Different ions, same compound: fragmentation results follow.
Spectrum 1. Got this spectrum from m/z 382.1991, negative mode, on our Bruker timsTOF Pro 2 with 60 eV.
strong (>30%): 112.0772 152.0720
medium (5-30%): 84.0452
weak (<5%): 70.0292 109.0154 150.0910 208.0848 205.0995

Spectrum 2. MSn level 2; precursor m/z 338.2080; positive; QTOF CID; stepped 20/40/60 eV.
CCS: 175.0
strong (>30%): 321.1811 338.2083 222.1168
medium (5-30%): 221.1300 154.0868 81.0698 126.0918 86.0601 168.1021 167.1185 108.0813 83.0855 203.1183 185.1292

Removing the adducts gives 337.2009 from 382.1991 as [M+HCOO]-, 337.2007 from 338.2080 as [M+H]+.
formula	C17H27N3O4
fragments	from the [M+HCOO]- precursor, 152.0720 C8H10NO2-, 112.0772 C6H10NO-, 84.0452 C4H6NO-, 70.0292 C3H4NO-
smiles	NC(=O)C1CCCC(C(=O)NCC2(O)CN(C(=O)C3CCC3)C2)C1
